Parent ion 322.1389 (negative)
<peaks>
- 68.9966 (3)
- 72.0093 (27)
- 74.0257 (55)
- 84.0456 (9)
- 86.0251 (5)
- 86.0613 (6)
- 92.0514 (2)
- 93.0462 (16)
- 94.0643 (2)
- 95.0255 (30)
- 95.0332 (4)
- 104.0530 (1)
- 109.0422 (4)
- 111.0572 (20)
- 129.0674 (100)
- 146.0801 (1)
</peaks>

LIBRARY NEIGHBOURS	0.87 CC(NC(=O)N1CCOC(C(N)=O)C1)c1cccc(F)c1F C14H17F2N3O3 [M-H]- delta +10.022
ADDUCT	[M-H]-
NEUTRAL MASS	323.1457
FORMULA	C13H20F3N3O3
FRAGMENTS	129.0674 C5H9N2O2-, 95.0255 C4H3N2O-, 74.0257 C2H4NO2-
SMILES	NC(=O)C1CN(C(=O)NC(C2CCCC2)C(F)(F)F)CCO1
NAME	N4-(1-cyclopentyl-2,2,2-trifluoroethyl)morpholine-2,4-dicarboxamide
INSTRUMENT	Bruker timsTOF Pro 2
COLLISION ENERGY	60 eV
CCS	166.7
